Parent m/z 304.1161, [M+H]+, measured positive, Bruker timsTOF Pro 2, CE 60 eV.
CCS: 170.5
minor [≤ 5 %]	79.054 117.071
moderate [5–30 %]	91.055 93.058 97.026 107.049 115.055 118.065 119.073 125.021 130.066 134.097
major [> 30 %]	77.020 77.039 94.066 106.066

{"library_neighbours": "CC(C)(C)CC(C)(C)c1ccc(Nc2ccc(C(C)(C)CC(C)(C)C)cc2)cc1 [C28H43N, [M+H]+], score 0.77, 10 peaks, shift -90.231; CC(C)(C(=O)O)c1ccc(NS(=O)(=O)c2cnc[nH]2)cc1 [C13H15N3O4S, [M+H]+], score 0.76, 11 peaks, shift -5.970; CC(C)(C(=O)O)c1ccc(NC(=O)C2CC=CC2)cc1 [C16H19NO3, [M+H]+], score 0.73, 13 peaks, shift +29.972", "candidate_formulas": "C14H16F3NO3 (+2.0 ppm), C12H13N7O3 (+2.8 ppm), C14H19F2NO2S (-5.4 ppm); 44 CHNOPSFCl formulas within 10 ppm", "formula": "C14H16F3NO3", "precursor_ion": "C14H17F3NO3+", "fragments": "106.066 C7H8N+, 94.066 C6H8N+, 77.039 C6H5+", "diagnostic_ions": "77.039 = phenyl", "groups": "carboxylic acid; amide; benzene ring; trifluoromethyl", "smiles": "CC(C)(C(=O)O)c1ccc(NC(=O)CCC(F)(F)F)cc1"}
